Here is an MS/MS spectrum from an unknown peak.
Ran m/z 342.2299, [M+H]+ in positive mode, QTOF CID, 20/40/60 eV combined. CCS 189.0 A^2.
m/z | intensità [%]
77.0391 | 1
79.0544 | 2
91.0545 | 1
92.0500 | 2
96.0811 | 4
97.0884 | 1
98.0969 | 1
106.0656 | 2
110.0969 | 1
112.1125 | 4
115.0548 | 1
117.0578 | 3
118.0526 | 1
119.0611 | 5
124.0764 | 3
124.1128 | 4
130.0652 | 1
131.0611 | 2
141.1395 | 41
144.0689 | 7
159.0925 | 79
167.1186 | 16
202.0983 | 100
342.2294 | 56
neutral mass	341.2216
precursor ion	C19H28N5O+
fragments	202.0983 C11H12N3O+, 167.1186 C9H15N2O+, 159.0925 C10H11N2+, 144.0689 C9H8N2+, 141.1395 C8H17N2+, 119.0611 C7H7N2+, 112.1125 C7H14N+, 96.0811 C6H10N+
formula	C19H27N5O
rdbe	9
groups	tertiary amine; urea; benzene ring; pyrrolidine; pyrazole
smiles	CN1CCC2(CCN(C(=O)NCCc3nn(C)c4ccccc34)C2)C1
name	7-methyl-N-[2-(1-methyl-1H-indazol-3-yl)ethyl]-2,7-diazaspiro[4.4]nonane-2-carboxamide
